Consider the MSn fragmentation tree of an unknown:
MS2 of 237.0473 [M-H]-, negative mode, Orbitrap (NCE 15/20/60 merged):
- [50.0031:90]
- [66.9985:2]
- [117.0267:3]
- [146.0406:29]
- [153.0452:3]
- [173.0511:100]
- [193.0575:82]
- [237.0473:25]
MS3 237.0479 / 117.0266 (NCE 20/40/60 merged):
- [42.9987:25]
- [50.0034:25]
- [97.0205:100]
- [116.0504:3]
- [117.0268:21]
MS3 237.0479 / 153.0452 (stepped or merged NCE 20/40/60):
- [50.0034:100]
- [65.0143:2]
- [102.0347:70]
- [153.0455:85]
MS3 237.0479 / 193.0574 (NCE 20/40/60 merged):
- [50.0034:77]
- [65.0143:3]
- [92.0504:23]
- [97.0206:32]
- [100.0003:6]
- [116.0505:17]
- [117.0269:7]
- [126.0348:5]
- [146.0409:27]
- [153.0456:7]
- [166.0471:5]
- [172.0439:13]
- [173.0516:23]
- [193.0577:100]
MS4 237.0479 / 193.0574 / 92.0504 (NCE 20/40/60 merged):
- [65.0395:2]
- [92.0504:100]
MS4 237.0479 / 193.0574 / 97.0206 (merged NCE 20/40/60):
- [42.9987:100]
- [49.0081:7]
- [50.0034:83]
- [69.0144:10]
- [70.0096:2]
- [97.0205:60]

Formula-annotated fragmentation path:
C11H7F2N2O2-, minus C7H4O2 gives C4H3F2N2-
C11H7F2N2O2-, minus CH2F2O2 gives C10H5N2-
C11H7F2N2O2-, minus CO2 gives C10H7F2N2-, minus C6H5F gives C4H2FN2-
Provide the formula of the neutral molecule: C11H8F2N2O2
Propose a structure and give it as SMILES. c1cccc(-n2ncc(C(=O)O)c2C(F)F)c1
Identify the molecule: 5-(difluoromethyl)-1-phenyl-1H-pyrazole-4-carboxylic acid
